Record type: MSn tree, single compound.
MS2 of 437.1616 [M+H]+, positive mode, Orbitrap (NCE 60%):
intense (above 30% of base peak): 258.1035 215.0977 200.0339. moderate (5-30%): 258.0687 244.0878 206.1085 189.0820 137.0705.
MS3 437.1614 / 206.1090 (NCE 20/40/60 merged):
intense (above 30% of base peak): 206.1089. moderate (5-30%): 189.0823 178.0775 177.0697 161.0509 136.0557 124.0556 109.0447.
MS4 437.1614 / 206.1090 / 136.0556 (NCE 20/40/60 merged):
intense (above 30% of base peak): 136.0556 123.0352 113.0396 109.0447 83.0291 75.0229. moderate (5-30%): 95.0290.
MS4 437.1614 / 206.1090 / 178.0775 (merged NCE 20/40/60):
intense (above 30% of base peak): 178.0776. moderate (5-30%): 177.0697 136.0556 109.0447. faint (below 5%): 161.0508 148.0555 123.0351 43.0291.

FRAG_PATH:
C23H22FN4O4+, minus C12H9NO4 gives C11H13FN3+, minus C2H4 gives C9H9FN3+
Question: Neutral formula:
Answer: C23H21FN4O4
Question: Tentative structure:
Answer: CCc1c(-c2ccc(F)cc2)nn2c1NC(=O)C2CC(=O)Nc1ccccc1C(=O)OC
